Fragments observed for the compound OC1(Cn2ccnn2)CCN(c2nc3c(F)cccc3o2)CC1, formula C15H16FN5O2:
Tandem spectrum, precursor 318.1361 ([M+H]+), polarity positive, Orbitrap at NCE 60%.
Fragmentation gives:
[mz:55.018 ab:68, mz:67.054 ab:11, mz:79.054 ab:13, mz:94.065 ab:12, mz:95.049 ab:14, mz:138.035 ab:10, mz:153.046 ab:36, mz:165.046 ab:100]
